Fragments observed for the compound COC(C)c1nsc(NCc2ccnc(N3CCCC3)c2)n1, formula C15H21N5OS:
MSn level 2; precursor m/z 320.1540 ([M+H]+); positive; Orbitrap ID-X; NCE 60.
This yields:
**dominant** 160.099, 162.115
**intermediate** 133.076, 134.084, 148.099, 151.032, 161.107, 176.118, 191.064, 193.079, 201.113, 203.129
